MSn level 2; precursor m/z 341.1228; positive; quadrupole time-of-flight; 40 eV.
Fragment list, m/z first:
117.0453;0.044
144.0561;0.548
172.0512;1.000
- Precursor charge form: [M+H]+
- What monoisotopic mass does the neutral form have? 340.1147
- Ion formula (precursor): C15H16F3N4O2+
- What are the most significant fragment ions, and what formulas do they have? 144.0561 C8H6N3+
- Looking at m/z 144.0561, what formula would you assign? C8H6N3+
- Product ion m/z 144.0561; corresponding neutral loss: C7H10F3NO2
- What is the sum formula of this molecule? C15H15F3N4O2
- Count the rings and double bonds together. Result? 9
- Predicted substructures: amide; alcohol; benzene ring; piperidine; trifluoromethyl
- Structure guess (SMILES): O=C(c1cccc(-c2ncn[nH]2)c1)N1CCCC(O)(C(F)(F)F)C1
